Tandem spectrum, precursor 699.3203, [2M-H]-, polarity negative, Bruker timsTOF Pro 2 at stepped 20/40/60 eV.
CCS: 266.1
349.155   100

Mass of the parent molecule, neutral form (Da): 350.1630. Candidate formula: C21H22N2O3. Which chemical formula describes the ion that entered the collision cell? C42H43N4O6-. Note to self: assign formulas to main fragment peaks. 349.155 C21H21N2O3-.
